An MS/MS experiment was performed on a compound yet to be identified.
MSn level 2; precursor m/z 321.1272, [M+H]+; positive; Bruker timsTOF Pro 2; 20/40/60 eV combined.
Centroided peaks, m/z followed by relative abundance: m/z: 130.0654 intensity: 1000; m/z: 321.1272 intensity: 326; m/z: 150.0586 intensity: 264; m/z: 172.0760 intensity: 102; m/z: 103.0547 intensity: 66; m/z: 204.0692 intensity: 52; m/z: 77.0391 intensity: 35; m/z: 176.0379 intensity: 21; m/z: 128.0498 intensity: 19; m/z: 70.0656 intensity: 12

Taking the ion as [M+H]+, the neutral mass is 321.1272 - 1.0073 = 320.1199 Da.
Neutral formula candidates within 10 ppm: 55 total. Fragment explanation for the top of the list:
C14H14F2N6O +0.6 ppm, 100%
C16H20N2O3S +1.4 ppm, 100%
C17H13FN6 +4.2 ppm, 100%
Tie-break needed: C16H20N2O3S = C17H13FN6 on fragment coverage. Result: C16H20N2O3S (+1.4 ppm, RDBE 8).
Assigned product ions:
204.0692 C8H14NO3S+, loss of C8H7N
172.0760 C11H10NO+, loss of C5H11NO2S
150.0586 C5H12NO2S+, loss of C11H9NO
130.0654 C9H8N+, loss of C7H13NO3S
77.0391 C6H5+, loss of C10H16N2O3S; phenyl
Pretty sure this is CS(=O)(=O)C1CCN(C(=O)CCn2ccc3ccccc32)C1 - formula checks out as C16H20N2O3S.
